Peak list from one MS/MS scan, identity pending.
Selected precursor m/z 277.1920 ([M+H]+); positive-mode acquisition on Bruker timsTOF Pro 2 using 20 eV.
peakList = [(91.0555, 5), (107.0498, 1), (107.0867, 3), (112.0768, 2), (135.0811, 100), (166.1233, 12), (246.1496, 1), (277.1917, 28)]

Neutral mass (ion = [M+H]+): 277.1920 - 1.0073 = 276.1847 Da.
Searched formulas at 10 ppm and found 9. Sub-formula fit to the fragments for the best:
C16H24N2O2 +3.4 ppm, 100%
C11H25ClN6 +6.5 ppm, 82%
C9H21FN8O +9.0 ppm, 18%
C11H22F2N6 -9.7 ppm, 93%
The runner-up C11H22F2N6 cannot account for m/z 112.0768, which C16H24N2O2 explains as C6H10NO+.
The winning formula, C16H24N2O2, shows a +3.4 ppm deviation and RDBE 6.
Main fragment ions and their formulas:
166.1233 C10H16NO+, loss of C6H9NO
135.0811 C9H11O+, loss of C7H14N2O
107.0867 C8H11+, loss of C8H14N2O2
91.0555 C7H7+, loss of C9H18N2O2; benzyl/tropylium
Here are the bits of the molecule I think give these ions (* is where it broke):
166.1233 *N(C)Cc1ccccc1OCC
135.0811 *Cc1ccccc1OCC
91.0555 *Cc1ccccc1*
Identified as CCOc1ccccc1CN(C)C(=O)C1CCCC1N (molecular formula C16H24N2O2).
